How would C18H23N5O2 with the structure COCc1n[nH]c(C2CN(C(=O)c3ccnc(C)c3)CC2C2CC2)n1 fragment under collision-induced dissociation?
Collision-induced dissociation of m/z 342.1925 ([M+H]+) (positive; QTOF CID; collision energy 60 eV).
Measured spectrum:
92.050 37 C6H6N+
93.058 76 C6H7N+
94.066 78 C6H8N+
120.045 12 C7H6NO+
122.061 14 C7H8NO+
132.081 6
133.077 11 C8H9N2+
135.092 7 C8H11N2+
148.112 6
149.072 18 C8H9N2O+
228.151 10
256.146 100
Ion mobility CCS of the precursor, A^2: 189.8
